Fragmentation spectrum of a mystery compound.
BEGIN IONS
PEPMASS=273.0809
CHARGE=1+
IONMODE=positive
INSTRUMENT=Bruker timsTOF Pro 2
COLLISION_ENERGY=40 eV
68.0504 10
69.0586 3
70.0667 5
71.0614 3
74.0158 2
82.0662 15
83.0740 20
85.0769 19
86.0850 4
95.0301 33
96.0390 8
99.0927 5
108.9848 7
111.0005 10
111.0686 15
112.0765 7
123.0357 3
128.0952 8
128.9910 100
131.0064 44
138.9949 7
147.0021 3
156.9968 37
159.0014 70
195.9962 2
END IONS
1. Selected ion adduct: [M+H]+
2. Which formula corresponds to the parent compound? C12H14ClFN2O2
3. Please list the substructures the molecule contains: amide, primary amine, benzene ring, pyrrolidine, aryl fluoride, aryl chloride
4. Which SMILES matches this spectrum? NC1CCN(C(=O)COc2ccc(F)c(Cl)c2)C1
5. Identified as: 1-(3-aminopyrrolidin-1-yl)-2-(3-chloro-4-fluorophenoxy)ethan-1-one
